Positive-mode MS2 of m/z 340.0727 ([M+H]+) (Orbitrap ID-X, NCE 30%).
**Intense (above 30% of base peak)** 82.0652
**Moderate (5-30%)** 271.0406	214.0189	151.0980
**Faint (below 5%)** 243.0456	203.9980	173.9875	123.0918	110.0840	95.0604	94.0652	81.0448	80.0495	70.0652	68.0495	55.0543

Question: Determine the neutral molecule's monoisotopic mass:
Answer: 339.0654
Question: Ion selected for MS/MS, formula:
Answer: C14H16Cl2N5O+
Question: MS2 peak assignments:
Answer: 271.0406 C12H13Cl2N2O+, 173.9875 C7H6Cl2N+, 151.0980 C7H11N4+, 94.0652 C6H8N+, 82.0652 C5H8N+, 81.0448 C4H5N2+, 70.0652 C4H8N+
Question: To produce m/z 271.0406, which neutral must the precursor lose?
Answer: C2H3N3
Question: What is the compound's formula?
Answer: C14H15Cl2N5O
Question: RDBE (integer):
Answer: 9
Question: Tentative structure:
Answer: c1cc(Cl)cc(Cl)c1NC(=O)CN1CCC(n2ccnn2)C1
